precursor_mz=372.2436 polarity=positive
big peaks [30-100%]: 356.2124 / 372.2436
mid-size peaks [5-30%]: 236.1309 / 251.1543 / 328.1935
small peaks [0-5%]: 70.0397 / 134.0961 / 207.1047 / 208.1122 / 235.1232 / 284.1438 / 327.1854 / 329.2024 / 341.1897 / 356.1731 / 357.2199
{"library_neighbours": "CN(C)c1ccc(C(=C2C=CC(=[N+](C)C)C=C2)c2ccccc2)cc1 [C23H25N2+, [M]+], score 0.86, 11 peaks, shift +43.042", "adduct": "[M]+", "formula": "C25H30N3+", "fragments": "356.2124 C24H26N3+, 251.1543 C17H19N2+, 236.1309 C16H16N2+", "class": "Benzenoids > Benzene and substituted derivatives > Diphenylmethanes", "name": "Gentian violet cation", "smiles": "CN(C)c1ccc(C(=C2C=CC(=[N+](C)C)C=C2)c2ccc(N(C)C)cc2)cc1", "instrument": "Orbitrap ID-X", "collision_energy": "NCE 60"}
